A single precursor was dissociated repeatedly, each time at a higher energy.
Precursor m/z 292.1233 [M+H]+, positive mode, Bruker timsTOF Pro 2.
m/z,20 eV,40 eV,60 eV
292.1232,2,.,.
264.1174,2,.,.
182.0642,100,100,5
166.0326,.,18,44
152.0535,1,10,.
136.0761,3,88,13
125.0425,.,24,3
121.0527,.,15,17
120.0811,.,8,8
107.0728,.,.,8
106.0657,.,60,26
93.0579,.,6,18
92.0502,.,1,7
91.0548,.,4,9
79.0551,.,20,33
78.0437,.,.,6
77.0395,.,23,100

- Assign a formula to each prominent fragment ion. 182.0642 C9H12NOS+, 166.0326 C8H8NOS+, 136.0761 C8H10NO+, 106.0657 C7H8N+, 93.0579 C6H7N+
- Formula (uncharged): C13H17N5OS
- Name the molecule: 4-methoxy-3,5-dimethyl-2-({[1-(prop-2-en-1-yl)-1H-1,2,3,4-tetrazol-5-yl]sulfanyl}methyl)pyridine
- Putative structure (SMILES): C=CCn1nnnc1SCc1ncc(C)c(OC)c1C
